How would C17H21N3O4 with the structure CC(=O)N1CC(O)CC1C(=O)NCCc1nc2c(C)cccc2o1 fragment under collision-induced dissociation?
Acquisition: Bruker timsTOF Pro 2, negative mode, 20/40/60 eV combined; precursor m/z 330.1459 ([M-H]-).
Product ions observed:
<peaks>
- 171.077 (100) [C7H11N2O3-]
- 129.067 (78) [C5H9N2O2-]
- 146.062 (24) [C9H8NO-]
- 111.056 (17) [C5H7N2O-]
- 145.059 (5)
- 154.050 (4) [C7H8NO3-]
- 146.057 (3)
- 146.071 (3)
- 144.045 (2) [C9H6NO-]
</peaks>
